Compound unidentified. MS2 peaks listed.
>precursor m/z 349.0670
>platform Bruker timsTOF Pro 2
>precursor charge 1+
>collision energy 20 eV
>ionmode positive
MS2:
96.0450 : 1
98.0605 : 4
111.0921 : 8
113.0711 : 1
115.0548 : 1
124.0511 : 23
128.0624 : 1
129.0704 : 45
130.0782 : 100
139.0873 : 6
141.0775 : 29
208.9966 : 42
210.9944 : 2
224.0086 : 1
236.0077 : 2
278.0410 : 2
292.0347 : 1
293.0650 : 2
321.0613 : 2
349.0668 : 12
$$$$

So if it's [M+H]+, the molecule itself is 349.0670 - 1.0073 = 348.0597 Da.
Elemental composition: C15H17BrN4O, +3.3 ppm, RDBE 9.
Fragments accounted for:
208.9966 C10H10Br+, loss of C5H8N4O
141.0775 C5H9N4O+, loss of C10H9Br
130.0782 C10H10+, loss of C5H8BrN4O
129.0704 C10H9+, loss of C5H9BrN4O
124.0511 C5H6N3O+, loss of C10H12BrN
Fragment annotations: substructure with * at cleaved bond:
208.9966 *C1CC(c2ccc(Br)cc2)C1
141.0775 *NC(=O)c1nnn(C)c1C
130.0782 *c1ccc(C2CC(*)C2)cc1
129.0704 *c1ccc(C2CC(*)C2)cc1
The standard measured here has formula C15H17BrN4O and structure Cc1c(C(=O)NC2CC(c3ccc(Br)cc3)C2)nnn1C.
